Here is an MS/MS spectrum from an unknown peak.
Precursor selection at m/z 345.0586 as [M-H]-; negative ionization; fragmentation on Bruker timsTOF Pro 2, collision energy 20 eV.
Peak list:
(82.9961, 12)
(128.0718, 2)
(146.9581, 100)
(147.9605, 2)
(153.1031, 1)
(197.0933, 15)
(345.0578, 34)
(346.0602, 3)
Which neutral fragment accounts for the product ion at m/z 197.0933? C4H4O2S2. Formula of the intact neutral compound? C13H18N2O5S2. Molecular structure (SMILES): CN(CC(=O)NC1(C(=O)O)CCCC1)S(=O)(=O)c1cccs1.
